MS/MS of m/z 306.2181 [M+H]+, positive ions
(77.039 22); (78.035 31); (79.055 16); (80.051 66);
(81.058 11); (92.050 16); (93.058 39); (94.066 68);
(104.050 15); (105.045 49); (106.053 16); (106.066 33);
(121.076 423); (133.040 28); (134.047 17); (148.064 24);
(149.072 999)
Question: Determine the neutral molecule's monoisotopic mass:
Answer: 305.2103
Question: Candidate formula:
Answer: C17H27N3O2
Question: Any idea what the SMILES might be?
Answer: CCCOC1CCCN(C(=O)Nc2ccc(C)nc2C)CC1
Question: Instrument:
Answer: Bruker timsTOF Pro 2
Question: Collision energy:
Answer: 60 eV
Question: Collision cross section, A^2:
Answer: 176.4
